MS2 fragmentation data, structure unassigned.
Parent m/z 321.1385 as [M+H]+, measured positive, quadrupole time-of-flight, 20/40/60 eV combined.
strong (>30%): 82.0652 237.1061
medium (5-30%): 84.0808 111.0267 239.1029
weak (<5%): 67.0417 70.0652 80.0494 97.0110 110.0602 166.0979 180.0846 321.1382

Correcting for [M+H]+, the parent compound comes out at 321.1385 - 1.0073 = 320.1312 Da.
With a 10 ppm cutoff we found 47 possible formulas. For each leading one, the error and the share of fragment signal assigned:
C15H20N4O2S +1.6 ppm, 100%
C12H21FN4O3S -1.9 ppm, 100%
C13H25N2O3PS -3.5 ppm, 100%
C12H18F2N4O4 +5.0 ppm, 100%
Product-ion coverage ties C15H20N4O2S with C12H18F2N4O4; formula assigned as C15H20N4O2S (+1.6 ppm, RDBE 8).
Peak-by-peak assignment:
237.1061 C12H17N2OS+, loss of C3H4N2O
166.0979 C8H12N3O+, loss of C7H9NOS
111.0267 C6H7S+, loss of C9H14N4O2
84.0808 C5H10N+, loss of C10H11N3O2S
82.0652 C5H8N+, loss of C10H13N3O2S
Substructure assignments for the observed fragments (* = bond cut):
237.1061 *C1CCCN1CC(=O)NCCc1ccsc1
166.0979 *CN1CCCC1c1noc(C)n1
111.0267 *CCc1ccsc1
84.0808 *CN1CCCC1*
Verdict: 2-[2-(5-methyl-1,2,4-oxadiazol-3-yl)pyrrolidin-1-yl]-N-[2-(thiophen-3-yl)ethyl]acetamide, formula C15H20N4O2S, SMILES Cc1nc(C2CCCN2CC(=O)NCCc2ccsc2)no1.
